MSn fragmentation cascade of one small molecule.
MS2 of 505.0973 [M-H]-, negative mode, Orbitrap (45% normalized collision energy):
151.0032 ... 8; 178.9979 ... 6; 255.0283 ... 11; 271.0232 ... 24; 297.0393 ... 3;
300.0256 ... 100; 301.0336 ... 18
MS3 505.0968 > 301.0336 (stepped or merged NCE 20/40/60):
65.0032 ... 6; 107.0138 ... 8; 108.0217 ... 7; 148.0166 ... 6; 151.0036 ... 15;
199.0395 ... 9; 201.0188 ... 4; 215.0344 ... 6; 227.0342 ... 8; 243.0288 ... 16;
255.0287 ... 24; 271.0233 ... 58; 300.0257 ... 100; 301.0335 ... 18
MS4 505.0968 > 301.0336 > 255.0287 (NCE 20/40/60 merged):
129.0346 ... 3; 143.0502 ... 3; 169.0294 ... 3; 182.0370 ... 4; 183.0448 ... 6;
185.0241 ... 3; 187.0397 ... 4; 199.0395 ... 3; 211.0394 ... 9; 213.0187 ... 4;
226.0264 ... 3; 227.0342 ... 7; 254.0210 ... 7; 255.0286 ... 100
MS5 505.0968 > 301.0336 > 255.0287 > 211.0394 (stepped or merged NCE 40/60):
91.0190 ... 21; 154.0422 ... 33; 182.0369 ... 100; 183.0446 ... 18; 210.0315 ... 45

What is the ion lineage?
C23H21O13- -(C8H12O6)-> C15H9O7- -(CH2O2)-> C14H7O5- -(CO2)-> C13H7O3-
Formula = C23H22O13
Np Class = Shikimates and Phenylpropanoids > Flavonoids > Flavonols
Smiles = CC(=O)OCC1OC(Oc2c(-c3ccc(O)c(O)c3)oc3cc(O)cc(O)c3c2=O)C(O)C(O)C1O
